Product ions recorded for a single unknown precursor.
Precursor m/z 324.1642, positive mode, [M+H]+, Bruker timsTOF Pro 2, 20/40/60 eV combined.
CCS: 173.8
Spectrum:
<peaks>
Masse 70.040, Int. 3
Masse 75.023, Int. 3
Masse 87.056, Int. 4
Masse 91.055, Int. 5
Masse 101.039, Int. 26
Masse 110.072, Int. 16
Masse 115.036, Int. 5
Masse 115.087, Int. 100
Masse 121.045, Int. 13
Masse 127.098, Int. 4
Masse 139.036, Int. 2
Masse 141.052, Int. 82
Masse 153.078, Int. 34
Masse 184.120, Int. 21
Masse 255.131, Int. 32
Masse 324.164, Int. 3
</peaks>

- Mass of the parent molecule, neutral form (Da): 323.1558
- Precursor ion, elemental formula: C15H20F2N5O+
- Can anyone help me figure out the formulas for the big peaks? 255.131 C13H17F2N2O+; 184.120 C7H14N5O+; 153.078 C6H9N4O+; 141.052 C8H7F2+; 121.045 C8H6F+; 115.087 C5H11N2O+; 110.072 C5H8N3+; 101.039 C8H5+
- Anyone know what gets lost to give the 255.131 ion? C2H3N3
- Based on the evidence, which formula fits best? C15H19F2N5O
- Groups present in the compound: urea; benzene ring; aryl fluoride
- Structure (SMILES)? CC(c1ccc(F)c(F)c1)N(C)C(=O)NCCCn1cncn1
- Name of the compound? 1-[1-(3,4-difluorophenyl)ethyl]-1-methyl-3-[3-(1H-1,2,4-triazol-1-yl)propyl]urea
